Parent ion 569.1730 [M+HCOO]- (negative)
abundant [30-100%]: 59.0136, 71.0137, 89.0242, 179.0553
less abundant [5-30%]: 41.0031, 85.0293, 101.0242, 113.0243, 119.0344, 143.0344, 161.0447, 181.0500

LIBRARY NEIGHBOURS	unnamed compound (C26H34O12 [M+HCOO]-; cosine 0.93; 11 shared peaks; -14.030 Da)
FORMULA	C21H32O15
FRAGMENTS	181.0500 C9H9O4-; 179.0553 C6H11O6-; 161.0447 C6H9O5-; 119.0344 C4H7O4-; 101.0242 C4H5O3-; 89.0242 C3H5O3-; 71.0137 C3H3O2-; 59.0136 C2H3O2-
DIAGNOSTIC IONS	113.0243 = hexuronic-acid or hexose ring fragment, 59.0136 = acetate or sugar cross-ring ion
CLASS	Organooxygen compounds
NP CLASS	Terpenoids > Monoterpenoids
SMILES	OC1C(O)C(CO)OC(OCC2OC(OC3OC=CC4C(O)C5OC5(CO)C34)C(O)C(O)C2O)C1O
NAME	Rehmannioside A
REPORTED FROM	Rehmannia glutinosa
INSTRUMENT	Orbitrap ID-X, MSn scans merged into one pseudo-MS2
COLLISION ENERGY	merged NCE 15/20/40/60
